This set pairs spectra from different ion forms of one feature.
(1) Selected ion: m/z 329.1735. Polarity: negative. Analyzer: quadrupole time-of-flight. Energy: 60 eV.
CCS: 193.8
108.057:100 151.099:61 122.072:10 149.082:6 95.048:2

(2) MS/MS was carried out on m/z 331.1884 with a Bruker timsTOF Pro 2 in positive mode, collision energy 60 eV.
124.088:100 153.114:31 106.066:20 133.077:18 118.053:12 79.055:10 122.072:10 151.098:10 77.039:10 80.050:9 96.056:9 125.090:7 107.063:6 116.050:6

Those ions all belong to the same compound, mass 330.1808 from 329.1735 as [M-H]-; 330.1811 from 331.1884 as [M+H]+.
Formula	C16H22N6O2
Fragments	from the [M+H]+ precursor, 153.114 C7H13N4+, 133.077 C8H9N2+, 124.088 C6H10N3+, 118.053 C7H6N2+, 106.066 C7H8N+
Smiles	[nH]1nc(C2CCN(C(=O)c3c[nH]nc3C3CCOCC3)C2)nc1C
Name	5-methyl-3-{1-[3-(oxan-4-yl)-1H-pyrazole-4-carbonyl]pyrrolidin-3-yl}-1H-1,2,4-triazole
